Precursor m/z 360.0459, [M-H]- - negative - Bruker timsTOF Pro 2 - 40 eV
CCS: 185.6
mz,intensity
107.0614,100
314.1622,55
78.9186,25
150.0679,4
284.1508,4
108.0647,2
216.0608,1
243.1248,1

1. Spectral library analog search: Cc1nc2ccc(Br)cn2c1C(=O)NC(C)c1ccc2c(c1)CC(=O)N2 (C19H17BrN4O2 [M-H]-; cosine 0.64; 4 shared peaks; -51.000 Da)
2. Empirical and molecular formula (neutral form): C15H16BrN5O
3. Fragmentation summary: 150.0679 C7H8N3O-, 107.0614 C6H7N2-, 78.9186 Br-
4. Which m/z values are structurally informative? 78.9186 = bromide
5. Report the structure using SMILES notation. COC1CC(c2ncn[nH]2)N(Cc2ccc(C#N)cc2Br)C1
